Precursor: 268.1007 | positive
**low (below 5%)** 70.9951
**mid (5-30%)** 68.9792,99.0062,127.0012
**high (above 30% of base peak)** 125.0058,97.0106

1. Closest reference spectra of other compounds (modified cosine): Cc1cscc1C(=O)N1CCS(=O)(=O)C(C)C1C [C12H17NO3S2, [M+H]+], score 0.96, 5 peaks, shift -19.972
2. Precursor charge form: [M+H]+
3. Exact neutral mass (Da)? 267.0929
4. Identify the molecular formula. C13H17NO3S
5. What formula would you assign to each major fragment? 125.0058 C6H5OS+, 97.0106 C5H5S+
6. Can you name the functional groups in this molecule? carboxylic acid; amide; thiophene
7. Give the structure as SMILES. Cc1cscc1C(=O)N(CC(C)C(=O)O)C1CC1
8. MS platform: Bruker timsTOF Pro 2
9. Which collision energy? 60 eV
10. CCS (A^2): 154.8
